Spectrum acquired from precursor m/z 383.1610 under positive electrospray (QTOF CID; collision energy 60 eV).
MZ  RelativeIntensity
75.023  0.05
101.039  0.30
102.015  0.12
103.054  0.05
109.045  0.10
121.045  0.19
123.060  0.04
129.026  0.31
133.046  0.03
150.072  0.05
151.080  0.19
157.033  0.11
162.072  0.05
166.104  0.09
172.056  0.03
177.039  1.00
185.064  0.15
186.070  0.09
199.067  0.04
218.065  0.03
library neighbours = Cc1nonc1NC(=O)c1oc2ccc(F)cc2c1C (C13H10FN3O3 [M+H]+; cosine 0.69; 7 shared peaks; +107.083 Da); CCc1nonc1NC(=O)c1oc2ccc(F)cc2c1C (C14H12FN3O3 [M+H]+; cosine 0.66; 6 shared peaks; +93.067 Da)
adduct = [M+H]+
formula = C17H18F4N6
smiles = Cc1cc(NCC(c2ccc(F)cc2)N(C)C)n2nc(C(F)(F)F)nc2n1
